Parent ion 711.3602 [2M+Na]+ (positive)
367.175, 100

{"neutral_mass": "344.1848", "formula": "C18H24N4O3", "instrument": "Bruker timsTOF Pro 2", "collision_energy": "40 eV", "ccs": "268.0"}
